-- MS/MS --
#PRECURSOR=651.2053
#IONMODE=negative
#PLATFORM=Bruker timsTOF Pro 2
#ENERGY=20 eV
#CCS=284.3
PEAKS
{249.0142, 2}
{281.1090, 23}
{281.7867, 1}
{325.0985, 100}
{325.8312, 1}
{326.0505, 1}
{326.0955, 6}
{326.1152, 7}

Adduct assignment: [2M-H]-. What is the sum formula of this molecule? C18H15FN2O3. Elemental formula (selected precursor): C36H29F2N4O6-. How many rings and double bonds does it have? 12.
